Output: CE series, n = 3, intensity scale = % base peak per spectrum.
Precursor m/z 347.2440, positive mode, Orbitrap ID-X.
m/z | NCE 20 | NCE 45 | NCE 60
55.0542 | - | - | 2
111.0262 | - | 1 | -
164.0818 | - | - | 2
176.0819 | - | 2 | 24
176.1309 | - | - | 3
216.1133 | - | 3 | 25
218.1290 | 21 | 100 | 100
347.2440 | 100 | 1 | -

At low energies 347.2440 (C19H31N4O2+) dominates the spectrum; 218.1290 (C12H16N3O+) does so at high energies.
Question: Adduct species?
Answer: [M+H]+
Question: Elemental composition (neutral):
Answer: C19H30N4O2
Question: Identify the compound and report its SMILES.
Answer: CCC1(C)CN(C(=O)NCc2cc(C)nc(N3CCCC3)c2)CCO1
